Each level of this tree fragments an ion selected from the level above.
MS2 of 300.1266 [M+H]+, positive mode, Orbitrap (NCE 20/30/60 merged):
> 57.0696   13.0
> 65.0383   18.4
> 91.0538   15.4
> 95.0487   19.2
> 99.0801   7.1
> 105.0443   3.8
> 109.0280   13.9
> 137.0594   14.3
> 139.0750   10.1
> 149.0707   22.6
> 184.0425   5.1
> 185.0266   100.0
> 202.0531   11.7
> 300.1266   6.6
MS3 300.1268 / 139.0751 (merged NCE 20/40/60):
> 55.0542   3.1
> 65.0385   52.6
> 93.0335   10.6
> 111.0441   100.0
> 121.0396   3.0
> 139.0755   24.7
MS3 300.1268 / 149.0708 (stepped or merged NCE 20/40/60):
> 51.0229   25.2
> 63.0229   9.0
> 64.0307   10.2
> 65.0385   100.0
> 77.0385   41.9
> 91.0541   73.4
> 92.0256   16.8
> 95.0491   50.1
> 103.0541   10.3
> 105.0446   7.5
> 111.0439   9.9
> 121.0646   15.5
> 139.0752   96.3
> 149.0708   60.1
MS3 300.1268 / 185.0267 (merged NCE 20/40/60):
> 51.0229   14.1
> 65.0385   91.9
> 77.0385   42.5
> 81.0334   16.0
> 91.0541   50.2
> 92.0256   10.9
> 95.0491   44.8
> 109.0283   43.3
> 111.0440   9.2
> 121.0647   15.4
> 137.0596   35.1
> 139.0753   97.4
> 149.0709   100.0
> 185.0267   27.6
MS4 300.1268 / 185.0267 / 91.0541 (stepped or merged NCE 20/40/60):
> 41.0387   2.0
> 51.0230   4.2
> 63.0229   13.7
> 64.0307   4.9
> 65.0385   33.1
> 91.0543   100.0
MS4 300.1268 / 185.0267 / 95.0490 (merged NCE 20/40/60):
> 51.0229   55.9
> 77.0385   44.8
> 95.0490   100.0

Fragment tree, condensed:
C14H22NO4S+, minus C6H13NO gives C8H9O3S+, minus CH2O3S gives C7H7+
C14H22NO4S+, minus C6H13NO gives C8H9O3S+, minus C2H2O2S gives C6H7O+
What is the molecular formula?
C14H21NO4S
Annotation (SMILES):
CCOc1ccc(S(=O)(=O)NC(=O)CC(C)(C)C)cc1
